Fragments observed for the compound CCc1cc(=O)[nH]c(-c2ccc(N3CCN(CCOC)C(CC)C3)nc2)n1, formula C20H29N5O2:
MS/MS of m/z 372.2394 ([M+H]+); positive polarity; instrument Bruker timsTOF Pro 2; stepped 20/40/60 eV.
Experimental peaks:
372.2401 86
297.1722 38
271.1566 29
243.1250 100
241.1094 7
229.1088 8
200.0853 8
146.0720 11
CCS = 198.3
